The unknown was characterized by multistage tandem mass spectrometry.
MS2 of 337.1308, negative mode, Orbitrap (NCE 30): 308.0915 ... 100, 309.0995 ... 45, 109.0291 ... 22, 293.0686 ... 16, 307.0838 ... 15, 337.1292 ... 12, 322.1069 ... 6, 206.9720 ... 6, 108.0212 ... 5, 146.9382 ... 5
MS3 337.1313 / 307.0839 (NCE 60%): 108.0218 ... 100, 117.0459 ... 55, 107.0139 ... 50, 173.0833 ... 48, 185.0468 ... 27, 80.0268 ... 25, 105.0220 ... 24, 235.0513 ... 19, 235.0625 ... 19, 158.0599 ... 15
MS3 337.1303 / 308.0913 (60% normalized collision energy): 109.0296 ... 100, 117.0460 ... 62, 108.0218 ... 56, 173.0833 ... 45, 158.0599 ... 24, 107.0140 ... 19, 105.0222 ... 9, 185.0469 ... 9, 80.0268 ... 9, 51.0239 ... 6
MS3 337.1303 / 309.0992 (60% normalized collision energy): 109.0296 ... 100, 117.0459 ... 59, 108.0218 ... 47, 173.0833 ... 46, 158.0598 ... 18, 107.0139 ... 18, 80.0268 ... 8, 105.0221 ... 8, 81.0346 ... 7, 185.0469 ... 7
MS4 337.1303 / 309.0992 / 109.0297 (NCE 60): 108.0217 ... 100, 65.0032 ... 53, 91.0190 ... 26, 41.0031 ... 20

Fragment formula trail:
C18H17N4O3-, minus C2H6 gives C16H11N4O3-
C18H17N4O3-, minus C2H5 gives C16H12N4O3-
C18H17N4O3-, minus C2H4 gives C16H13N4O3-
Adduct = [M-H]-
Formula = C18H18N4O3
Smiles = C(=O)(Nc1cccc(-c2ncn[nH]2)c1)c1ccc(OCC)c(OC)c1
